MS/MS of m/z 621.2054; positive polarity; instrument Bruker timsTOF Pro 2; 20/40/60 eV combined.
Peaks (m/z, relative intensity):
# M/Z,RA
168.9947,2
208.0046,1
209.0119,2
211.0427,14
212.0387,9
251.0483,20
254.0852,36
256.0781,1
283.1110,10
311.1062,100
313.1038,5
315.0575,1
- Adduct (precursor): [2M+H]+
- Molecular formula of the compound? C14H18N2O4S
- Connectivity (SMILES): c1(C(=O)N2CCNC(=O)C2)ccc(S(=O)(=O)C(C)C)cc1
- Compound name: 4-[4-(propane-2-sulfonyl)benzoyl]piperazin-2-one
